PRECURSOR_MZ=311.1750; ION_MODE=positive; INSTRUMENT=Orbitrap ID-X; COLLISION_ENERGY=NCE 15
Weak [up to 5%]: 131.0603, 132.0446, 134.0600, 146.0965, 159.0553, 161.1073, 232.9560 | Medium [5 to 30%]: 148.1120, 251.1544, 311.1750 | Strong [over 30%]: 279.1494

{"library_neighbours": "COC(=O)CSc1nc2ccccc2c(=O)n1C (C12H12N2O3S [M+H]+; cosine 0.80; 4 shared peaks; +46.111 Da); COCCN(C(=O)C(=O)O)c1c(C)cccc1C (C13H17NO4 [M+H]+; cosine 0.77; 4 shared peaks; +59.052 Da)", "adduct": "[M+H]+", "neutral_mass": "310.1681", "candidate_formulas": "C16H26ClF3 (+0.7 ppm), C11H26N4O4S (+0.8 ppm), C19H22N2O2 (-1.3 ppm), C14H23ClN6 (+1.5 ppm), C16H23FN2O3 (-5.0 ppm); 13 CHNOPSFCl formulas within 5 ppm", "formula": "C19H22N2O2", "fragments": "279.1494 C18H19N2O+, 251.1544 C17H19N2+, 161.1073 C10H13N2+, 148.1120 C10H14N+, 134.0600 C8H8NO+", "smiles": "c1(C=NNC(=O)C(OC)c2ccccc2)ccc(C)c(C)c1C"}
